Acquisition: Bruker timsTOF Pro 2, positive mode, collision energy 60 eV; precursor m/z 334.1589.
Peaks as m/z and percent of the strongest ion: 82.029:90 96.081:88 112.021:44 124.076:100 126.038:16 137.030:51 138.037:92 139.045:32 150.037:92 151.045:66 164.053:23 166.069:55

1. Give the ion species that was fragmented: [M+H]+
2. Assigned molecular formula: C17H23N3O2S
3. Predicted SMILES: Cc1cnc(C2CCN(C(=O)c3oc(C(C)C)nc3C)CC2)s1
